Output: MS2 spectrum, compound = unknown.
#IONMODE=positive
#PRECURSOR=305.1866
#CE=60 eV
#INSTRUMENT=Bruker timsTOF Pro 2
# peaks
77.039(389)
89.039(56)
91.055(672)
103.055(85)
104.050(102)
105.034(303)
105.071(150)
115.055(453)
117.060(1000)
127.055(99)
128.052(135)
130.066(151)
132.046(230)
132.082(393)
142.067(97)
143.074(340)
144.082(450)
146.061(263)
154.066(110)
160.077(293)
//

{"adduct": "[M+H]+", "diagnostic_ions": "105.034 = benzoyl, 77.039 = phenyl", "formula": "C17H24N2O3", "groups": "amide; aniline nitrogen; benzene ring; morpholine", "smiles": "O=C(NCCC1CCCO1)c1ccccc1N1CCOCC1"}
